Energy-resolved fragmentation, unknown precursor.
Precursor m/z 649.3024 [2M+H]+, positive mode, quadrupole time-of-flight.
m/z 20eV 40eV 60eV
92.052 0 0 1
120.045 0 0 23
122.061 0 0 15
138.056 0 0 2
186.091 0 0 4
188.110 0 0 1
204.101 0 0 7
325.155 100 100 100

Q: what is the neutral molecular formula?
C19H20N2O3
Which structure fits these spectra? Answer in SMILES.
Cc1ccc(C(=O)N2CCC(c3ccccc3C(=O)O)CC2)cn1
What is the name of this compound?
2-[1-(6-methylpyridine-3-carbonyl)piperidin-4-yl]benzoic acid
